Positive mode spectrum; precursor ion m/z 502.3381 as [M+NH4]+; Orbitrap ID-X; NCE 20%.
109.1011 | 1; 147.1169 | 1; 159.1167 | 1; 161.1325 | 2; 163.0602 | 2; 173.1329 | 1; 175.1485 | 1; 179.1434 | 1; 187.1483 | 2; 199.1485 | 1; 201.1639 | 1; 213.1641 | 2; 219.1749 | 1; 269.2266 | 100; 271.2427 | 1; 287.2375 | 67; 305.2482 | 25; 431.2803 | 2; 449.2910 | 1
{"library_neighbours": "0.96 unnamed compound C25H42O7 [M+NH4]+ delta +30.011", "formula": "C26H44O8", "precursor_ion": "C26H48NO8+", "class": "Prenol lipids / Terpene glycosides", "np_class": "Terpenoids > Diterpenoids", "smiles": "C=C1C(OC2OC(CO)C(O)C(O)C2O)CC2C(C)(C)C(O)CCC2(C)C1CCC(C)=CCO", "reported_from": "Acanthospermum hispidum"}
